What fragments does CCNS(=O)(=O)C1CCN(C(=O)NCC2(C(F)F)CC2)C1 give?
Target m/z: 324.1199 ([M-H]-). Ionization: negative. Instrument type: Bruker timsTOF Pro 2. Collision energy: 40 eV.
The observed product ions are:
63.9638 / 2; 64.9714 / 4; 107.0047 / 11; 108.0127 / 100; 177.0705 / 91
